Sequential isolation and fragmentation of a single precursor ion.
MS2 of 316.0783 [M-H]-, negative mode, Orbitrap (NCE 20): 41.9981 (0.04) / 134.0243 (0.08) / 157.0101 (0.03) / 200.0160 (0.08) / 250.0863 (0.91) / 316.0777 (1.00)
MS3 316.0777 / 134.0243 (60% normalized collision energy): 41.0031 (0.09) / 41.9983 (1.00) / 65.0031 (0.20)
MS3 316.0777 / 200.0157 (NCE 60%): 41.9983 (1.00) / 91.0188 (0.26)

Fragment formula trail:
C17H12F2NO3-, minus C10H8F2O gives C7H4NO2-
Neutral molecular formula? C17H13F2NO3. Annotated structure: O=C(NC1Cc2ccccc2C1)c1ccc2c(c1)OC(F)(F)O2.
